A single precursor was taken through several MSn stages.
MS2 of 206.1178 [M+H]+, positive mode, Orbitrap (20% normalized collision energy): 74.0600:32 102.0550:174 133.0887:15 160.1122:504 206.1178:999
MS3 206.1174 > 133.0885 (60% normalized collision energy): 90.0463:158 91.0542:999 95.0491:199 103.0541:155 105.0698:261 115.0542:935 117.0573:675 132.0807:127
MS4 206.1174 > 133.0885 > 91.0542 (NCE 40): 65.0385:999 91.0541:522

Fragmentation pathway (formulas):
C12H16NO2+ -(C3H5O2)-> C9H11N+ -(C2H4N)-> C7H7+
{"formula": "C12H15NO2", "smiles": "CC(C(=O)O)N1CCc2ccccc2C1"}
